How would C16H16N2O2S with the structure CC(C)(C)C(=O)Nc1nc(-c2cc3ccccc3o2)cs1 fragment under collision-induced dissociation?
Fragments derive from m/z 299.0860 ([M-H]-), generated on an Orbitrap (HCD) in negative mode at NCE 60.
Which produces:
57.975 4
70.983 8
125.072 81
173.006 9
181.039 3
214.020 100 C11H6N2OS-
